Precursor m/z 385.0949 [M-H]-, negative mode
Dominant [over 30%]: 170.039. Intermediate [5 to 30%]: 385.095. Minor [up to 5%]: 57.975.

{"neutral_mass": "386.1024", "formula": "C16H17F3N4O2S", "smiles": "CC(NC(=O)Nc1nnc(C2CCCO2)s1)c1cccc(C(F)(F)F)c1", "instrument": "Orbitrap ID-X", "collision_energy": "NCE 20"}
